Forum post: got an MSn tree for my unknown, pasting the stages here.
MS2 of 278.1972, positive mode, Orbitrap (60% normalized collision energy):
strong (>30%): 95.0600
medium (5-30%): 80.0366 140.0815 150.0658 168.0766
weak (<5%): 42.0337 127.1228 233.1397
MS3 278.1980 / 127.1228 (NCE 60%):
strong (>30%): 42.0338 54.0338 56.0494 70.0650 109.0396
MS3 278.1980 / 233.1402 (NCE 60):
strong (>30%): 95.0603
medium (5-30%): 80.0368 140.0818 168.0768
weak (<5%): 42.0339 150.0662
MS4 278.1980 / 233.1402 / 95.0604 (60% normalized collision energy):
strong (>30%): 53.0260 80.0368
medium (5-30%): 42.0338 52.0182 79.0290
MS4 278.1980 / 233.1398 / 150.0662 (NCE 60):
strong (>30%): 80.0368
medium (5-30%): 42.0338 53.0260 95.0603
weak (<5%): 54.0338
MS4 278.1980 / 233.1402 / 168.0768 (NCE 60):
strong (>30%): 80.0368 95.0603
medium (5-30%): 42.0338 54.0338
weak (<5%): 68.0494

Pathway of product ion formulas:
C14H24N5O+, minus C7H9N3O gives C7H15N2+
C14H24N5O+, minus C2H7N gives C12H17N4O+, minus C7H10N2O gives C5H7N2+
C14H24N5O+, minus C2H7N gives C12H17N4O+, minus C5H9N gives C7H8N3O+
{"adduct": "[M+H]+", "formula": "C14H23N5O", "smiles": "CN(C)c1cnc(C(=O)N2CCCC(N(C)C)C2)cn1", "name": "5-[3-(dimethylamino)piperidine-1-carbonyl]-N,N-dimethylpyrazin-2-amine"}
